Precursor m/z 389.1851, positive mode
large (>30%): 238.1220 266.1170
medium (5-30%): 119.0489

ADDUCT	[M+H]+
FORMULA	C24H24N2O3
FRAGMENTS	266.1170 C17H16NO2+; 238.1220 C16H16NO+; 119.0489 C8H7O+
SMILES	COc1ccc(NC(=O)C(Cc2ccccc2)NC(=O)c2ccc(C)cc2)cc1
INSTRUMENT	Orbitrap ID-X
COLLISION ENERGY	NCE 15
